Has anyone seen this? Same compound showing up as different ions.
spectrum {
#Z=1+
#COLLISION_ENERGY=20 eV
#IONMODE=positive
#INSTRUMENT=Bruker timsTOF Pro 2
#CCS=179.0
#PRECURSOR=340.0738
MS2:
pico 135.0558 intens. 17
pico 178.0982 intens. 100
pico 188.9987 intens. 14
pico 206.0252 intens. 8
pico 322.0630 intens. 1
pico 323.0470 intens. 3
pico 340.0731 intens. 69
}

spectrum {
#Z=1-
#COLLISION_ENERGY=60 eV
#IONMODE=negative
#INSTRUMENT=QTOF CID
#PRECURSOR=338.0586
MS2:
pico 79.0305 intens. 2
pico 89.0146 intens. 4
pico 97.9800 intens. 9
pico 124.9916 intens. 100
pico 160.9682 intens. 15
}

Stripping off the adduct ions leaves 339.0665 from 340.0738 as [M+H]+; 339.0659 from 338.0586 as [M-H]-.
formula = C14H15Cl2N5O
fragments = from the [M-H]- precursor, 160.9682 C5H3Cl2N2-; 124.9916 C5H2ClN2-; 89.0146 C5HN2-
smiles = CCc1ncncc1C(=O)NCCNc1ncc(Cl)cc1Cl
